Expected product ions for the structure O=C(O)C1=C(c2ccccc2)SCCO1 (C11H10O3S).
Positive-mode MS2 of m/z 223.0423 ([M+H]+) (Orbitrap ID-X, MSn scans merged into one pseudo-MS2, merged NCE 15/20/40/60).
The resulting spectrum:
  121.0104: 100 = C7H5S+
  205.0317: 35 = C11H9O2S+
  77.0384: 15 = C6H5+
  95.0490: 13
  51.0229: 9
  223.0422: 6 = C11H11O3S+
